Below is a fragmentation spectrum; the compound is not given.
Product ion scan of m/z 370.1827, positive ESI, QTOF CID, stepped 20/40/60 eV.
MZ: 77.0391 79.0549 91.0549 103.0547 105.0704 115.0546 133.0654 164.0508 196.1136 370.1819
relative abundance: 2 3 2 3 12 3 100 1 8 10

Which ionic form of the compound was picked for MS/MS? [M+H]+. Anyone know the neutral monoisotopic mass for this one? 369.1740. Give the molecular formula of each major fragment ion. 196.1136 C11H15FNO+, 133.0654 C9H9O+, 105.0704 C8H9+. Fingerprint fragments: 77.0391 = phenyl. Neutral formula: C22H24FNO3. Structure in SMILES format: c1cccc2c1C(CC(=O)N(c1cccc(F)c1)C1CCOCC1)OCC2.
